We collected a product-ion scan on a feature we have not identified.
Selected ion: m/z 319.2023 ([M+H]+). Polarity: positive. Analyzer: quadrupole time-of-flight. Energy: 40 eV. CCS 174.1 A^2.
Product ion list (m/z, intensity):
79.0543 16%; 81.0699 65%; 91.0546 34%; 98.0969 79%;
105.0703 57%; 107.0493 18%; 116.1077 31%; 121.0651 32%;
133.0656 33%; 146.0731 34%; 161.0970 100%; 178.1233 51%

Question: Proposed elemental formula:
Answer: C18H26N2O3
Question: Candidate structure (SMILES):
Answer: COc1ccccc1C1(CNC(=O)NCC2CCCC2O)CC1
